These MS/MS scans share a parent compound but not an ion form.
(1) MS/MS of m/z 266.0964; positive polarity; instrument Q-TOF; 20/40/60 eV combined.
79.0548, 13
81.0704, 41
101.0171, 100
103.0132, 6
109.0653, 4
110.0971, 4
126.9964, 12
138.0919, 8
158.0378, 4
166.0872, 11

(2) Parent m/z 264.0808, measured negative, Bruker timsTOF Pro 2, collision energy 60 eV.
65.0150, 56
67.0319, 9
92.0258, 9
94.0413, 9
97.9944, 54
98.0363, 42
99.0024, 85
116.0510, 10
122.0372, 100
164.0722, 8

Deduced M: 265.0891 from 266.0964 as [M+H]+, 265.0881 from 264.0808 as [M-H]-.
{"formula": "C12H15N3O2S", "fragments": "from the [M-H]- precursor, 164.0722 C9H10NO2-; 99.0024 C3H3N2S-; 97.9944 C3H2N2S-; 65.0150 C3HN2-", "smiles": "O=C(CNC(=O)C1CCC2CC21)Nc1nccs1"}
